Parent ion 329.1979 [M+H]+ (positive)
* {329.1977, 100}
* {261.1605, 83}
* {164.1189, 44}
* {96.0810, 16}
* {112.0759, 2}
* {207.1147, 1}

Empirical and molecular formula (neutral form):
C18H24N4O2
Give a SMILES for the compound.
O=C(CN1CCCC1Cn1cccn1)NCCOc1ccccc1
Instrument:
Bruker timsTOF Pro 2
CE:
20 eV
CCS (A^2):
178.8
